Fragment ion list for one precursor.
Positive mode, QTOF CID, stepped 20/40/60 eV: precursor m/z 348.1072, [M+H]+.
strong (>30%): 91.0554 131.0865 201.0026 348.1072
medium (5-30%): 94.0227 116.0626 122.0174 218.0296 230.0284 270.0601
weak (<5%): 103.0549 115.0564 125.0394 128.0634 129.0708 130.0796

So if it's [M+H]+, the molecule itself is 348.1072 - 1.0073 = 347.0999 Da.
Only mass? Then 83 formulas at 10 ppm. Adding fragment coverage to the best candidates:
C13H13F4N5O2 -1.8 ppm, 100%
C18H18FNO3S +2.2 ppm, 100%
C16H20F3NS2 +2.9 ppm, 100%
Explained-intensity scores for C18H18FNO3S and C13H13F4N5O2 are indistinguishable; the molecular formula is C18H18FNO3S (+2.2 ppm, RDBE 10).
Fragment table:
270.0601 C12H13FNO3S+, loss of benzene (C6H6)
218.0296 C8H9FNO3S+, loss of C10H10
201.0026 C8H6FO3S+, loss of C10H13N
116.0626 C9H8+, loss of C9H11FNO3S
94.0227 C6H3F+, loss of C12H16NO3S
Likely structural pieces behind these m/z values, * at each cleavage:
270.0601 *C1CCCN1C(=O)c1cc(S(C)(=O)=O)ccc1F
218.0296 *N(*)C(=O)c1cc(S(C)(=O)=O)ccc1F
201.0026 *C(=O)c1cc(S(C)(=O)=O)ccc1F
116.0626 *CCC(*)c1ccccc1
Conclusion: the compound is CS(=O)(=O)c1ccc(F)c(C(=O)N2CCCC2c2ccccc2)c1, formula C18H18FNO3S.
Closely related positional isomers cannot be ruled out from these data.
